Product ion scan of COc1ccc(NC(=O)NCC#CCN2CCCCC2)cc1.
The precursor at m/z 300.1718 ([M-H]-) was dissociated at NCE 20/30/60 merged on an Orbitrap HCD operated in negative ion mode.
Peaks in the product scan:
66.0343 = 18% = C4H4N-
68.0499 = 5% = C4H6N-
107.0369 = 100% = C6H5NO-
122.0605 = 25% = C7H8NO-
122.0968 = 10% = C8H12N-
200.0581 = 5% = C11H8N2O2-
215.0816 = 33% = C12H11N2O2-
